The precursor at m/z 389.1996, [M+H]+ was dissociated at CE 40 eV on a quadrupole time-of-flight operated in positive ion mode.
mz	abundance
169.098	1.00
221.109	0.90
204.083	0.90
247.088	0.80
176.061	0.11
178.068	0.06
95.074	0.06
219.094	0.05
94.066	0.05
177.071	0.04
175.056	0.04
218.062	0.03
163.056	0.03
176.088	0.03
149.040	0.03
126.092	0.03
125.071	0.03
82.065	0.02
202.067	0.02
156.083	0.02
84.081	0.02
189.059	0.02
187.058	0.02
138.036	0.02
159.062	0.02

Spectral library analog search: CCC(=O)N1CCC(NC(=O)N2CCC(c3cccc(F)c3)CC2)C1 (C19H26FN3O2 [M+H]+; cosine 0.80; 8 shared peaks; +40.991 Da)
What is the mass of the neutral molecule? 388.1911
Give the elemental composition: C20H25FN4O3
Output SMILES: N(CC1CCN(C)C(=O)C1)C(=O)N1CCC(c2noc3cc(F)ccc23)CC1
